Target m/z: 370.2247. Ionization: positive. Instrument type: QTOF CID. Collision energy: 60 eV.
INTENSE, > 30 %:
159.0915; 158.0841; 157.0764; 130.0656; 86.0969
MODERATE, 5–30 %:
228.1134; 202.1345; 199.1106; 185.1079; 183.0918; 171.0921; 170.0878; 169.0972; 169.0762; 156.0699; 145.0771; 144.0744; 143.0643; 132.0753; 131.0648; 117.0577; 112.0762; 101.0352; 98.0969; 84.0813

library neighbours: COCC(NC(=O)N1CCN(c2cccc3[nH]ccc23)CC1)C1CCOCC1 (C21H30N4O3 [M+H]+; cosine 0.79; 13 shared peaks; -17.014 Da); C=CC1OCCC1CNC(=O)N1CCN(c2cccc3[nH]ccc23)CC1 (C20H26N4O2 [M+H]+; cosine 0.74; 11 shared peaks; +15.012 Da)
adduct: [M+H]+
neutral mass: 369.2165
candidate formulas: C19H32ClN3O2 (-2.4 ppm), C20H27N5O2 (+2.6 ppm), C25H27N3 (-8.3 ppm); 34 CHNOPSFCl formulas within 10 ppm
formula: C20H27N5O2
diagnostic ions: 84.0813 = tetrahydropyridinium (piperidine type)
smiles: O=C(CNC(=O)N1CCN(c2cccc3[nH]ccc23)CC1)N1CCCCC1
